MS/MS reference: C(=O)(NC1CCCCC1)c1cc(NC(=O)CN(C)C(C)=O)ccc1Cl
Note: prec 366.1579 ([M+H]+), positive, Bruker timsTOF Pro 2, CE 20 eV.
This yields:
86.060(18) C4H8NO+, 114.055(100) C5H8NO2+, 253.111(3) C13H18ClN2O+, 324.147(8) C16H23ClN3O2+
